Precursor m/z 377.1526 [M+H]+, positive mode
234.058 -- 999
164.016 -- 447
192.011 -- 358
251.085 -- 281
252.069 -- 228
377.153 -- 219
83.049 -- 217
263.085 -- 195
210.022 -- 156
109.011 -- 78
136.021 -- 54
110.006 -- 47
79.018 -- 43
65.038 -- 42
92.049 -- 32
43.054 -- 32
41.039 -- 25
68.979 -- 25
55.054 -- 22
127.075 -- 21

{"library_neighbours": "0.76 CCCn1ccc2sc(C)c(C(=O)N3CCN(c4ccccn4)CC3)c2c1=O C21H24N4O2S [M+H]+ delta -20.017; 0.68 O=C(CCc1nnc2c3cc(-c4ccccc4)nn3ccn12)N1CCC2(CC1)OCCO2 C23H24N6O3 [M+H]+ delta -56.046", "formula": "C19H24N2O4S", "fragments": "263.085 C13H15N2O2S+; 251.085 C12H15N2O2S+; 234.058 C12H12NO2S+; 192.011 C9H6NO2S+; 164.016 C8H6NOS+; 136.021 C7H6NS+; 83.049 C5H7O+; 79.018 C5H3O+", "smiles": "C1CN(C(=O)c2c(C)sc3ccn(CCC)c(=O)c23)CCC12OCCO2", "name": "3-{1,4-DIOXA-8-AZASPIRO[4.5]DECANE-8-CARBONYL}-2-METHYL-5-PROPYL-4H,5H-THIENO[3,2-C]PYRIDIN-4-ONE", "instrument": "Orbitrap ID-X, MSn scans merged into one pseudo-MS2", "collision_energy": "merged NCE 20/30/40/60"}
